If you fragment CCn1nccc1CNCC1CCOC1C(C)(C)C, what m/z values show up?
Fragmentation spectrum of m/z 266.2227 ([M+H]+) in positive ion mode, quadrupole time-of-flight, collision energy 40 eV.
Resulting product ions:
strong (>30%): 109.0769 81.0451
medium (5-30%): 97.0768
